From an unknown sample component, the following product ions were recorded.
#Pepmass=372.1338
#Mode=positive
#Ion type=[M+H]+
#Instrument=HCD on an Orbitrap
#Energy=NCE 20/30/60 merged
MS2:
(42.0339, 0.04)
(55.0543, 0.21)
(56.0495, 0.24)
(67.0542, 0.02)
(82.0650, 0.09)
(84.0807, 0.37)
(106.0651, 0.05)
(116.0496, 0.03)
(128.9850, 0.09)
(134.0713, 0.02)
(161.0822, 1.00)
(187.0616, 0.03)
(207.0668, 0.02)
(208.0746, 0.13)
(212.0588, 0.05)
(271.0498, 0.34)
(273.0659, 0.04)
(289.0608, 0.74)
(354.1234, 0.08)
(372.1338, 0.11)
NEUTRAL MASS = 371.1261
PRECURSOR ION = C17H19ClN7O+
FRAGMENTS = 289.0608 C12H10ClN6O+, 271.0498 C12H8ClN6+, 161.0822 C8H9N4+, 128.9850 C4H2ClN2O+, 84.0807 C5H10N+, 82.0650 C5H8N+, 56.0495 C3H6N+, 55.0543 C4H7+
DIAGNOSTIC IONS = 84.0807 = tetrahydropyridinium (piperidine type)
FORMULA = C17H18ClN7O
RDBE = 12
CLASS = Carboxylic acid derivatives
GROUPS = amide, secondary amine, pyridine, piperidine, pyrazole, aryl chloride
SMILES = O=C(Nc1cn[nH]c1-c1ccccn1)c1nn(C2CCNCC2)cc1Cl
